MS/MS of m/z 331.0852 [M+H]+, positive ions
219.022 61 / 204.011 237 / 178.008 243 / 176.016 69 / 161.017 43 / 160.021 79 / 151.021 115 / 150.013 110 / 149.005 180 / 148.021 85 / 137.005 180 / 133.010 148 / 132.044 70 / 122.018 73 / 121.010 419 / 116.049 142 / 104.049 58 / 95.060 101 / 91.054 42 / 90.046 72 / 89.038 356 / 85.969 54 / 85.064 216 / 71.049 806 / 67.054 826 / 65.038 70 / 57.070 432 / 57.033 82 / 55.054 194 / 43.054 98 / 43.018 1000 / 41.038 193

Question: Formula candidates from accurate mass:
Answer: C12H12F2N4O5 (+1.1 ppm), C15H14N4O3S (-2.2 ppm), C12H20F2O4S2 (+2.5 ppm), C8H16F5N2O4P (+3.5 ppm), C14H19Cl2F3O (+4.3 ppm); 38 CHNOPSFCl formulas within 5 ppm
Question: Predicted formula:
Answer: C15H14N4O3S
Question: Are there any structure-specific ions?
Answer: 57.070 = butyl cation
Question: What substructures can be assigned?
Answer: benzene ring
Question: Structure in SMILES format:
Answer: O=c1cc(Sc2nnnn2CC2CCCO2)c2ccccc2o1
Question: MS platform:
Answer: Orbitrap ID-X
Question: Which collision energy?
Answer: NCE 60%
